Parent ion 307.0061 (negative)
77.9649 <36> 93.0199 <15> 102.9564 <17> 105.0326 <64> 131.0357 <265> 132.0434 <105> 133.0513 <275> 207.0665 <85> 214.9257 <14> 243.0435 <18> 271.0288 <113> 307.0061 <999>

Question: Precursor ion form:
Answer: [M-H]-
Question: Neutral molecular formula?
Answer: C12H9ClN4O2S
Question: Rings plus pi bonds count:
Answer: 10
Question: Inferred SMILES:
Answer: O=S(=O)(Nc1cccn2ncnc12)c1ccccc1Cl
Question: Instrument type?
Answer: Orbitrap ID-X
Question: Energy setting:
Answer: merged NCE 20/45/60
